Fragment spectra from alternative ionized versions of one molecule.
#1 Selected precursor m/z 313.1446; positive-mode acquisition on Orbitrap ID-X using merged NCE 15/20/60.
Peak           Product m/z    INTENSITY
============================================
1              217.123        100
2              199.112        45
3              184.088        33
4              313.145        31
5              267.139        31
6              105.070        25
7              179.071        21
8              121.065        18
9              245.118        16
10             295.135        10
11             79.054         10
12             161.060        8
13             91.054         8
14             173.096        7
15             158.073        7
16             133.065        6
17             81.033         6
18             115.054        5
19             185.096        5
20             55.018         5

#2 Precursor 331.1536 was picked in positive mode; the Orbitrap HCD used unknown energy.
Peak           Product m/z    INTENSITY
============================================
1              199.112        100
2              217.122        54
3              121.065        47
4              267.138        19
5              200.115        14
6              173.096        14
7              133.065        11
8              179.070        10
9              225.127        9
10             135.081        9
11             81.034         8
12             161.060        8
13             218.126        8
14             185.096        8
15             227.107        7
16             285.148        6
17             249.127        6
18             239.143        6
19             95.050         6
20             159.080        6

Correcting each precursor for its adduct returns 330.1479 from 313.1446 as [M+H-H2O]+, 330.1463 from 331.1536 as [M+H]+.
1. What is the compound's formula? C19H22O5
2. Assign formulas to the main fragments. from the [M+H]+ precursor, 267.138 C18H19O2+; 217.122 C14H17O2+; 199.112 C14H15O+; 173.096 C12H13O+; 121.065 C8H9O+
3. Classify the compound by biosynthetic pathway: Terpenoids / Diterpenoids
4. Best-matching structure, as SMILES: CC1=CC(=O)CC2C1(O)CCC(C)C21CC(c2ccoc2)OC1=O
5. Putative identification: 5'-(furan-3-yl)-4a-hydroxy-4,7-dimethylspiro[5,6,7,8a-tetrahydro-1H-naphthalene-8,3'-oxolane]-2,2'-dione
